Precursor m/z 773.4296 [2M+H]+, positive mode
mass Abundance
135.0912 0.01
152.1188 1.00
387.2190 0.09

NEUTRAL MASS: 386.2118
FORMULA: C21H27FN4O2
SMILES: O=C(NCC1(c2ccc(F)cc2)CCOCC1)N1CCCCC1c1cc[nH]n1
INSTRUMENT: Bruker timsTOF Pro 2
COLLISION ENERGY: 40 eV
CCS: 275.3
